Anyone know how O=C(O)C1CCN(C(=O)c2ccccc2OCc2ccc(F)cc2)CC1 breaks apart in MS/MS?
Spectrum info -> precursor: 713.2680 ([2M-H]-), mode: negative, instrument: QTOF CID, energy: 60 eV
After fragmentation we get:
large [> 30 %]:
356.1309 [C20H19FNO4-]
medium [5–30 %]:
123.0242; 128.0721 [C6H10NO2-]; 188.1079 [C12H14NO-]; 227.0514 [C14H8FO2-]; 230.0822 [C13H12NO3-]
Collision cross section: 261.1
